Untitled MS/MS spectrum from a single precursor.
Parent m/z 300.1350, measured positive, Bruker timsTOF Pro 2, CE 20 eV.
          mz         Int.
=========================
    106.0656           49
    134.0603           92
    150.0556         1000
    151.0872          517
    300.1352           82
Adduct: [M+H]+
Formula: C16H17N3O3
Smiles: CCc1ccnc(C(=O)NC(Cc2ccncc2)C(=O)O)c1
